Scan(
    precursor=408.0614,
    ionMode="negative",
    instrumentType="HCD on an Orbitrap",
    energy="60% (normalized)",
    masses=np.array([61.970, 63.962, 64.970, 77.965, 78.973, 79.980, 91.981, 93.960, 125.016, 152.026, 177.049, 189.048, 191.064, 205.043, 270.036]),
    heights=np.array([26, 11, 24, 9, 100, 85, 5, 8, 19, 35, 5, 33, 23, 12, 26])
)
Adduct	[M-H]-
Formula	C18H20ClN3O2S2
Fragments	79.980 H2NO2S-; 78.973 HNO2S-; 64.970 HO2S-; 63.962 O2S-; 61.970 NOS-
Name	N-[2-(4-CHLOROPHENYL)ETHYL]-2,5-DIMETHYL-4-(3-METHYL-1H-PYRAZOL-5-YL)THIOPHENE-3-SULFONAMIDE
Smiles	Cc1cc(-c2c(C)sc(C)c2S(=O)(=O)NCCc2ccc(Cl)cc2)n[nH]1
